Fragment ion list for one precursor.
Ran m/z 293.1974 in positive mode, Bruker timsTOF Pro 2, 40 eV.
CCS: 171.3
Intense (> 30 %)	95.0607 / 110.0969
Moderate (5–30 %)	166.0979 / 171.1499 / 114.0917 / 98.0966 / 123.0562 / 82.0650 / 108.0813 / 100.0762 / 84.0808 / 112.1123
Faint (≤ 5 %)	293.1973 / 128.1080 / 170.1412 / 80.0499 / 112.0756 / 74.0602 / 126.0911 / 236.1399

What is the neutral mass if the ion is [M+H]+? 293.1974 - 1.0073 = 292.1901 Da.
A 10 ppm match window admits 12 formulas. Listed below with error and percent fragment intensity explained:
C15H24N4O2 +0.7 ppm, 100%
C8H24N10S -1.7 ppm, 78%
C8H21FN10O +6.0 ppm, 87%
C13H23F3N4 +9.0 ppm, 79%
C11H20N10 +9.9 ppm, 86%
On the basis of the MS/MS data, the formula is C15H24N4O2 (+0.7 ppm; 6 rings and double bonds).
Assigned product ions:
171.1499 C9H19N2O+, loss of C6H6N2O
166.0979 C8H12N3O+, loss of C7H13NO
123.0562 C6H7N2O+, loss of C9H18N2O
114.0917 C6H12NO+, loss of C9H13N3O
110.0969 C7H12N+, loss of C8H13N3O2
108.0813 C7H10N+, loss of C8H15N3O2
98.0966 C6H12N+, loss of C9H13N3O2
95.0607 C5H7N2+, loss of C10H18N2O2
82.0650 C5H8N+, loss of C10H17N3O2
Structural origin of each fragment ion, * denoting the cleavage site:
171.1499 *N1CCOC2CN(CC)CCC21
166.0979 *CCN(*)C(=O)Cc1cnn(C)c1
123.0562 *C(=O)Cc1cnn(C)c1
110.0969 *C1CCN(CC)CC1*
What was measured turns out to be CCN1CCC2C(C1)OCCN2C(=O)Cc1cnn(C)c1, i.e. C15H24N4O2.
No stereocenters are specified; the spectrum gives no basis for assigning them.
